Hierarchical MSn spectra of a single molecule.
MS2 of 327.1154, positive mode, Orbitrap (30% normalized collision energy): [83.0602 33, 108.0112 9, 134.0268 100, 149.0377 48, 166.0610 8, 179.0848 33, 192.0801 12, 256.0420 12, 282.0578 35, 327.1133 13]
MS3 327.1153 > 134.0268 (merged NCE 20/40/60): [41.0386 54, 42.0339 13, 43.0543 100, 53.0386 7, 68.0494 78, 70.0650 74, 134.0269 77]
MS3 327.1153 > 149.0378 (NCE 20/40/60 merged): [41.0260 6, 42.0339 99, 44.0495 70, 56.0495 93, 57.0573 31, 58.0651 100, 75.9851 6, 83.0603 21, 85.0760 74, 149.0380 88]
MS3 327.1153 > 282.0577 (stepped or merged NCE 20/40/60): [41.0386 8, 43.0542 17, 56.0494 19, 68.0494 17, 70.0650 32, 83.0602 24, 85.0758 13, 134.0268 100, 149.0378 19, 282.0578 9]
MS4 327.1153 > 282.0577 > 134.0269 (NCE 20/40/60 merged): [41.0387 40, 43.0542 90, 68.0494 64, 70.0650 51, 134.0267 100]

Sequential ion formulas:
C10H23N4O4S2+ -(C6H15N3O2S)-> C4H8NO2S+
C10H23N4O4S2+ -(C6H14N2O2S)-> C4H9N2O2S+
C10H23N4O4S2+ -(C2H7N)-> C8H16N3O4S2+ -(C4H8N2O2S)-> C4H8NO2S+
Which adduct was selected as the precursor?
[M+H]+
Assigned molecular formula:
C10H22N4O4S2
Elucidated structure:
CN(C)S(=O)(=O)N1CCN(S(=O)(=O)N2CCCC2)CC1
